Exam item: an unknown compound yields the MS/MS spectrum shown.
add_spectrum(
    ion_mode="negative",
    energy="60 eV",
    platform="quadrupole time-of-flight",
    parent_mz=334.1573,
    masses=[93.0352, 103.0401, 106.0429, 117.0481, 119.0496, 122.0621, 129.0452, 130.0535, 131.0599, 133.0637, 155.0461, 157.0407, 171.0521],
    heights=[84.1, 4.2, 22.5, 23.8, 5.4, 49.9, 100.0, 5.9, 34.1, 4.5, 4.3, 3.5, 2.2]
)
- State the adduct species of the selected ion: [M-H]-
- Deduce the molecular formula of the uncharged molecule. C20H21N3O2
- Connectivity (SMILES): O=C(Cc1c[nH]c2ncccc12)NCc1ccccc1OC1CCC1
